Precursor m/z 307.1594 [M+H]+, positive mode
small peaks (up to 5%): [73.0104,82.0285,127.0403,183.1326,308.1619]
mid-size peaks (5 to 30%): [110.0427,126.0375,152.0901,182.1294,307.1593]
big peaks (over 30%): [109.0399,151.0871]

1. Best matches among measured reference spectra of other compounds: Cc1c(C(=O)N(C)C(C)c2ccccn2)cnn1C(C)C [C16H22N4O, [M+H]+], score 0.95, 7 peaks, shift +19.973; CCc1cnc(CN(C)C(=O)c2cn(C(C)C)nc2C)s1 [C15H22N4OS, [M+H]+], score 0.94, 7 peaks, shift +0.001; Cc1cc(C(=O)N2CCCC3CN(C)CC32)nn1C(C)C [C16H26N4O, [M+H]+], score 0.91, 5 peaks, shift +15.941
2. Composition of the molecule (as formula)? C15H22N4OS
3. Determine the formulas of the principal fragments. 182.1294 C9H16N3O+, 151.0871 C8H11N2O+, 126.0375 C6H8NS+, 109.0399 C5H5N2O+
4. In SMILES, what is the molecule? Cc1cnc(CCN(C)C(=O)c2cn(C(C)C)nc2C)s1
5. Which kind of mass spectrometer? Bruker timsTOF Pro 2
6. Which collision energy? 20/40/60 eV combined
7. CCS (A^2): 177.3
